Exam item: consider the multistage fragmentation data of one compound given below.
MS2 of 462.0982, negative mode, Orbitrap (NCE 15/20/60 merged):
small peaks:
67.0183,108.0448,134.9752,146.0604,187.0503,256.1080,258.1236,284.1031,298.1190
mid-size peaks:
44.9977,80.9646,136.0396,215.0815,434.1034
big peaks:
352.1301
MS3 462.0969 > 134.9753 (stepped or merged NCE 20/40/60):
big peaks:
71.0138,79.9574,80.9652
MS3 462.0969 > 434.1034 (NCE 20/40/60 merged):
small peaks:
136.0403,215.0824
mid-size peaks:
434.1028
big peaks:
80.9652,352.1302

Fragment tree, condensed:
C20H20N3O8S- -(CO)-> C19H20N3O7S-
Which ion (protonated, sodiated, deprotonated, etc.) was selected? [M+HCOO]-
Anyone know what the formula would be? C19H19N3O6S
Structure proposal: O=C(c1cccc(N2C(=O)CCS2(=O)=O)c1)N1CCN(C(=O)c2ccco2)CC1
